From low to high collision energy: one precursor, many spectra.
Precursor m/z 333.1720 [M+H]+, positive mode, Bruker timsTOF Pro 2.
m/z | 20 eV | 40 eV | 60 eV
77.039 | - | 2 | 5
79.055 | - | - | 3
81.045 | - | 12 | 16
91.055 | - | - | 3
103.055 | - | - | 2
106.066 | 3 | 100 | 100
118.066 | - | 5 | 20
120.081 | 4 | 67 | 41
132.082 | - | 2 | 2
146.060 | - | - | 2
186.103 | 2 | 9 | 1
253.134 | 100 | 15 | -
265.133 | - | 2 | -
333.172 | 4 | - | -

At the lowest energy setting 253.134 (C16H17N2O+) is the base peak; at the highest, 106.066 (C7H8N+) is.
Composition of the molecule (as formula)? C20H20N4O
Proposed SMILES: O=C(Cc1ccc(NCc2ncc[nH]2)cc1)N1CCc2ccccc21
